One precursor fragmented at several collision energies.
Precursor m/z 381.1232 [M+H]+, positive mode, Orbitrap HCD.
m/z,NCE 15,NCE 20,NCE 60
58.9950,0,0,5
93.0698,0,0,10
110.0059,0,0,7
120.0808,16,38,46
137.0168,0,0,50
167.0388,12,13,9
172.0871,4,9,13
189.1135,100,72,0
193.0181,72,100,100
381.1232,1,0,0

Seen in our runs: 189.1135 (C10H13N4+) tops the low-energy scan, 193.0181 (C7H5N4OS+) tops the high-energy scan.
- Chemical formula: C17H16N8OS
- Candidate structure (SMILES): O=C(NCc1ccccc1Cn1cncn1)Nc1cn[nH]c1-c1nccs1
